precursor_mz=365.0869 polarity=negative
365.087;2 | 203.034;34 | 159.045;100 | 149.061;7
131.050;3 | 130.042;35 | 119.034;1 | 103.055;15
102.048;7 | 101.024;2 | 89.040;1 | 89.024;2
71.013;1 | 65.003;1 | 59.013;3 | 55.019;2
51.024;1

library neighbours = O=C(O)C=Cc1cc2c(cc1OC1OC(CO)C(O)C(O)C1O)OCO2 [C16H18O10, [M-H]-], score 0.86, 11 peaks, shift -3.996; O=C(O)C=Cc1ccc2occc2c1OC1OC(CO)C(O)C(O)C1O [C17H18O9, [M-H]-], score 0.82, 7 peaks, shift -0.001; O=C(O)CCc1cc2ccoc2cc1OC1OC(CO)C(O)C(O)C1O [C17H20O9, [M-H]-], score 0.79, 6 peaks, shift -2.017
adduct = [M-H]-
candidate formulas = C15H24Cl2N2O2S (+1.7 ppm), C17H18O9 (-2.5 ppm), C13H23ClN4O2S2 (-2.5 ppm), C12H20FN4O4PS (+4.1 ppm), C24H15ClN2 (+4.9 ppm); 74 CHNOPSFCl formulas within 5 ppm
formula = C17H18O9
precursor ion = C17H17O9-
fragments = 203.034 C11H7O4-, 159.045 C10H7O2-, 149.061 C9H9O2-, 131.050 C9H7O-, 130.042 C9H6O-, 103.055 C8H7-, 102.048 C8H6-
rdbe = 9
class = Organooxygen compounds
smiles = O=C(O)C=Cc1cc2ccoc2cc1OC1OC(CO)C(O)C(O)C1O
name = Psoralenoside
instrument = Orbitrap ID-X, MSn scans merged into one pseudo-MS2
collision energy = merged NCE 20/30/40/60
